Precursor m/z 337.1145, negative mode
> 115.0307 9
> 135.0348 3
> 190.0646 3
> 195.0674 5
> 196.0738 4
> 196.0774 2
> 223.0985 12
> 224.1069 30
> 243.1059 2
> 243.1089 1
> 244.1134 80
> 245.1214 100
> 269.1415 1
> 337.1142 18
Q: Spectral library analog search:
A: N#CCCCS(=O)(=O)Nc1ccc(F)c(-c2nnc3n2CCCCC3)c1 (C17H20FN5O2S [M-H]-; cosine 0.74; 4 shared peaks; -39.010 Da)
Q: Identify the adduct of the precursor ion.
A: [M-H]-
Q: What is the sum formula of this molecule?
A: C15H19FN4O2S
Q: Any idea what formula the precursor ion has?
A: C15H18FN4O2S-
Q: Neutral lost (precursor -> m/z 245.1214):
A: C2H4O2S
Q: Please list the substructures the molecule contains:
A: aniline nitrogen; sulfonamide; benzene ring; aryl fluoride
Q: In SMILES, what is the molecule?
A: CCS(=O)(=O)Nc1cc(-c2nnc3n2CCCCC3)ccc1F
Q: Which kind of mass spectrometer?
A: Bruker timsTOF Pro 2
Q: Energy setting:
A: 40 eV
Q: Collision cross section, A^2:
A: 178.5
